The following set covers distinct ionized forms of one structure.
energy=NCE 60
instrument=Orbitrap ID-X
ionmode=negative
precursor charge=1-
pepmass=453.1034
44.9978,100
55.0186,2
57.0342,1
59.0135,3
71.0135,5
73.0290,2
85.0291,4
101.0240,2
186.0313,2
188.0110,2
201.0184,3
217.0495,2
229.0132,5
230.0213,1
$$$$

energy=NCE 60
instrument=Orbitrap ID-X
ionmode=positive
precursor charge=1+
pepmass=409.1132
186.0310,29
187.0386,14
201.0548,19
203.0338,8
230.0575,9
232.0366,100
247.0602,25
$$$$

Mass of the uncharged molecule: 408.1052 from 453.1034 as [M+HCOO]-, 408.1059 from 409.1132 as [M+H]+.
Formula: C19H20O10
Fragments: from the [M+HCOO]- precursor, 229.0132 C12H5O5-, 201.0184 C11H5O4-, 85.0291 C4H5O2-, 71.0135 C3H3O2-, 44.9978 CHO2-
Smiles: COc1c2ccoc2cc2oc(COC3OC(CO)C(O)C(O)C3O)cc(=O)c12
Name: Khelloside
Main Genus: Ammi
